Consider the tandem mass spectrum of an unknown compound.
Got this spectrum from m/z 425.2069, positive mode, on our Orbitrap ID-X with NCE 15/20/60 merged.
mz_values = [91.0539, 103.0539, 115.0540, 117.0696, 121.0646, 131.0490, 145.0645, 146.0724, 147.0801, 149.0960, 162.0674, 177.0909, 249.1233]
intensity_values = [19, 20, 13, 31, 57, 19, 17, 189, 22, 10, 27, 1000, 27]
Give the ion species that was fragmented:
[M+H]+
Formula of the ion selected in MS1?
C24H29N2O5+
What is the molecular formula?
C24H28N2O5
Structure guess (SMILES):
COCCn1ccc2c(OCC(=O)NC3CCc4cc(OC)c(OC)cc43)cccc21
